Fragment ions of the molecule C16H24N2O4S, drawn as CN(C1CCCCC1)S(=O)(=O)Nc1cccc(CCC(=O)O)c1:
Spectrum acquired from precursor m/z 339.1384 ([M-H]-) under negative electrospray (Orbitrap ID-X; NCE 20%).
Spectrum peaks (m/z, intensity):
# above 30% of base peak
226.0172 [C9H8NO4S-]
# 5-30%
79.9569 [O3S-] 146.0606 [C9H8NO-] 162.0555 [C9H8NO2-] 339.1380 [C16H23N2O4S-]
# below 5%
118.0657 [C8H8N-]
